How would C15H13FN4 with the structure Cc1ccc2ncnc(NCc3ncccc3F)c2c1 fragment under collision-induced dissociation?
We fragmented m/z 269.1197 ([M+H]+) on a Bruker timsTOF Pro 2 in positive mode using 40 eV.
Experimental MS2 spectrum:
intense, above 30% of base peak: 110.0404 [C6H5FN+]
moderate, 5-30%: 83.0291	90.0342 [C6H4N+]	98.0403 [C5H5FN+]	125.0514 [C6H6FN2+]	127.0672 [C6H8FN2+]	143.0610 [C9H7N2+]	145.0765 [C9H9N2+]	157.0639 [C9H7N3+]	172.0876 [C10H10N3+]	269.1205 [C15H14FN4+]
faint, below 5%: 249.1135 [C15H13N4+]
